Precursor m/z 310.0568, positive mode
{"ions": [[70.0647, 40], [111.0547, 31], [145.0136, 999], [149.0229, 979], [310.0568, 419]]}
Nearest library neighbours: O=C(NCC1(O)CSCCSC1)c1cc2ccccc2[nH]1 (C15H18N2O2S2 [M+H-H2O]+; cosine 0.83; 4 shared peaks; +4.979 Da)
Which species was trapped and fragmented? [M+H-H2O]+
Formulas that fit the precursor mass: C8H16F3NO7S (+0.4 ppm), C14H17NO4S2 (+0.6 ppm), C7H14F4N3O5P (-1.9 ppm), C11H15F2NO6S (+3.9 ppm), C9H17F4NO3S2 (+4.6 ppm); 41 CHNOPSFCl formulas within 5 ppm
Give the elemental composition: C14H17NO4S2
Report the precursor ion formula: C14H16NO3S2+
What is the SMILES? O=C(NCC1(O)CSCCSC1)c1ccc2c(c1)OCO2
MS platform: Orbitrap ID-X
Which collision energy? NCE 20%
